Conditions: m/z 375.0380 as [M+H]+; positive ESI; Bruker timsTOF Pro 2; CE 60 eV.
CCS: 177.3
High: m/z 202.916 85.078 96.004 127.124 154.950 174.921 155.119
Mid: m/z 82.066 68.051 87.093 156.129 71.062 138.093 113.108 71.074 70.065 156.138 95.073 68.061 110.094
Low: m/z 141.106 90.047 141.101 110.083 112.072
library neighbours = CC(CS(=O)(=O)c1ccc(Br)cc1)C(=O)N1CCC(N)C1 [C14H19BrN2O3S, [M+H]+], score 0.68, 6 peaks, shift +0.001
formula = C14H19BrN2O3S
precursor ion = C14H20BrN2O3S+
groups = amide; sulfone; primary amine; benzene ring; pyrrolidine; aryl bromide
smiles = CC(C)(C(=O)N1CCC(N)C1)S(=O)(=O)c1ccc(Br)cc1
